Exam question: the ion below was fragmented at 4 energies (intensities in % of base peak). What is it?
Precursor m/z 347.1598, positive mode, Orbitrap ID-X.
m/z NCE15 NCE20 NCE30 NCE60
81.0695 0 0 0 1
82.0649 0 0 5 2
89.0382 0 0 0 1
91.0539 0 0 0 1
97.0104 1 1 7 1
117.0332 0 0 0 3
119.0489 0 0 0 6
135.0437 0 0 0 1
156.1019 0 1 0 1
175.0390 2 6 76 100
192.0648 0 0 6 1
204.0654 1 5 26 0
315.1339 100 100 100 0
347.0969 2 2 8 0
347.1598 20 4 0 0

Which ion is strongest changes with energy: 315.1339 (C17H19N2O4+) at the low end, 175.0390 (C10H7O3+) at the high end.
Question: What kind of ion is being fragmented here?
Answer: [M+H]+
Question: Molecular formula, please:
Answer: C18H22N2O5
Question: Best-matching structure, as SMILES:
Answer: COC(=O)N1CCC(CNC(=O)c2cc3cccc(OC)c3o2)CC1
